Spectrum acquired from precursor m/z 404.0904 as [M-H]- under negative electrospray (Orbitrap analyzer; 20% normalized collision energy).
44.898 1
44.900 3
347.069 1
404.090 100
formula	C21H16ClN5O2
rdbe	16
smiles	CNC(=O)c1cc(C(=O)c2ccc3nc(Nc4ccc(Cl)cc4)[nH]c3c2)ccn1
name	4-{2-[(4-CHLOROPHENYL)AMINO]-1H-1,3-BENZODIAZOLE-5-CARBONYL}-N-METHYLPYRIDINE-2-CARBOXAMIDE
